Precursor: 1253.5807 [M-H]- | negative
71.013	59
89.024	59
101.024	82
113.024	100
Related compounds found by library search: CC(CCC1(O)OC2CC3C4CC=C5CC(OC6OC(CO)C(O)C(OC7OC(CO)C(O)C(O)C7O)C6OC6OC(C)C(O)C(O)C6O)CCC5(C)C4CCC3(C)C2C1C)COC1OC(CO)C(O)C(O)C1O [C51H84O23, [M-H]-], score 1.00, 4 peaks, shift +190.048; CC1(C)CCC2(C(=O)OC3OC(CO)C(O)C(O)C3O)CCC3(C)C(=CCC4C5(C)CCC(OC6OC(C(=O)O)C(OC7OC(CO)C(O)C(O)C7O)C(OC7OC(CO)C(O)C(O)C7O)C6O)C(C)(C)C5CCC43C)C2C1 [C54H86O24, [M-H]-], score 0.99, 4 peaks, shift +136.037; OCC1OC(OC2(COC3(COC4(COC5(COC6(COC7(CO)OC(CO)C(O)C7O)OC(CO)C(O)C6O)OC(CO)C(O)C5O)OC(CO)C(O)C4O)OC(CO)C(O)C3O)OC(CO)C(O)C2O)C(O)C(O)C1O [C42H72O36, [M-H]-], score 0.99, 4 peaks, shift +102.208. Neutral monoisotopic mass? 1254.5881. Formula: C58H94O29. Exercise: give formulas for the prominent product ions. 101.024 C4H5O3-; 89.024 C3H5O3-; 71.013 C3H3O2-. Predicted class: Lipids and lipid-like molecules / Prenol lipids. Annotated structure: CC1OC(OC2C(OC(=O)C34CCC(C)(C)CC3C3=CCC5C6(C)CC(O)C(OC7OC(COC8OC(CO)C(O)C(O)C8O)C(O)C(O)C7O)C(CO)(CO)C6CCC5(C)C3(C)CC4O)OCC(O)C2O)C(O)C(O)C1OC1OCC(O)C(O)C1O. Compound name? Deapi-platycodin D3. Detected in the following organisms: Platycodon grandiflorus. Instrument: Orbitrap ID-X. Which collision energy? stepped or merged NCE 20/45/60.
